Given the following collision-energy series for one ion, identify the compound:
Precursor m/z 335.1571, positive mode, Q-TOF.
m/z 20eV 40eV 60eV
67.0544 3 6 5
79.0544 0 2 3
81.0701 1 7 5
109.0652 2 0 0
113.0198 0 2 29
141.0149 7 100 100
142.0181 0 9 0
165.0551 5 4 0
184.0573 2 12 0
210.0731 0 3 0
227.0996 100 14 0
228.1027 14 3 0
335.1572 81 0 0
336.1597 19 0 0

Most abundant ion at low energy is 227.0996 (C11H13F2N2O+); at high energy it is 141.0149 (C7H3F2O+).
In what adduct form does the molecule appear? [M+H]+
Main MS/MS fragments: 227.0996 C11H13F2N2O+; 184.0573 C9H8F2NO+; 141.0149 C7H3F2O+; 113.0198 C6H3F2+
Anyone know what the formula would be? C18H20F2N2O2
Proposed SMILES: O=C(CC1C=CCC1)N1CCN(C(=O)c2ccc(F)cc2F)CC1
